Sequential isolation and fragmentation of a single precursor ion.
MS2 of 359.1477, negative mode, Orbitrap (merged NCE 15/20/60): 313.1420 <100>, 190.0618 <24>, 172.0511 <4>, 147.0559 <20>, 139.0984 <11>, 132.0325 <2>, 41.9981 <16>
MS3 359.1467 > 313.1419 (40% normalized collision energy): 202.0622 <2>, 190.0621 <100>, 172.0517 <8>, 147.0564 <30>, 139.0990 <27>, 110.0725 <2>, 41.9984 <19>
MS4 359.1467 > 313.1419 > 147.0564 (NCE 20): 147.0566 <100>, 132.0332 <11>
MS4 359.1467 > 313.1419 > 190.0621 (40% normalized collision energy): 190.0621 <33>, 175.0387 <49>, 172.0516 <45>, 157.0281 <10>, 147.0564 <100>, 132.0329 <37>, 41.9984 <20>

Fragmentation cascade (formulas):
C16H19N6O4- -(CH2O2)-> C15H17N6O2- -(C7H10N4O)-> C8H7N2O-
C16H19N6O4- -(CH2O2)-> C15H17N6O2- -(C6H9N3)-> C9H8N3O2-
Adduct: [M+HCOO]-
Formula: C15H18N6O2
Smiles: CC(C)c1n[nH]c(CNC(=O)c2ccc3[nH]c(=O)n(C)c3c2)n1
